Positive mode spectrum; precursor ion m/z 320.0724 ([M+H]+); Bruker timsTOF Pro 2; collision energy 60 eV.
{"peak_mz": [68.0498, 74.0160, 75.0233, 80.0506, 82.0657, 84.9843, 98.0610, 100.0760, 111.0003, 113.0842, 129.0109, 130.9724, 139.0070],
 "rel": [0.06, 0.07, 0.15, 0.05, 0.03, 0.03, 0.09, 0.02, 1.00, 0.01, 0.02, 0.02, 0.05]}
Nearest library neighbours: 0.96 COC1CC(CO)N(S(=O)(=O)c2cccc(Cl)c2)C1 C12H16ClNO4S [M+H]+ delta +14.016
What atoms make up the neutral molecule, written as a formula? C13H18ClNO4S
Key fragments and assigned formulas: 111.0003 C6H4Cl+; 98.0610 C5H8NO+; 75.0233 C6H3+; 74.0160 C6H2+; 68.0498 C4H6N+
Lost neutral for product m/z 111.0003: C7H15NO4S
Exam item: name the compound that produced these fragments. (2S,4R)-1-(3-chlorobenzenesulfonyl)-4-methoxy-2-(methoxymethyl)pyrrolidine
2D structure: COCC1CC(OC)CN1S(=O)(=O)c1cccc(Cl)c1
